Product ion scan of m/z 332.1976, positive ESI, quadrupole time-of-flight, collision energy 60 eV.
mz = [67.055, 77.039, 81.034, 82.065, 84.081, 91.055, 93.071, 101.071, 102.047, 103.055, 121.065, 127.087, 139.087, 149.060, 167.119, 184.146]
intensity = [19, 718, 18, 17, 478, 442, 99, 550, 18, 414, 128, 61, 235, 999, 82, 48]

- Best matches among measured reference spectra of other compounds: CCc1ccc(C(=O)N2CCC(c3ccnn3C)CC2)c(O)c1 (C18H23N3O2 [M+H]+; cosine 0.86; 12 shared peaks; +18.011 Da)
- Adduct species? [M+H]+
- what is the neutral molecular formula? C18H25N3O3
- Record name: 1-[1-(5-ethyl-2-hydroxybenzoyl)piperidin-4-yl]-1,3-diazinan-2-one
- Structure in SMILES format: CCc1ccc(O)c(C(=O)N2CCC(N3CCCNC3=O)CC2)c1
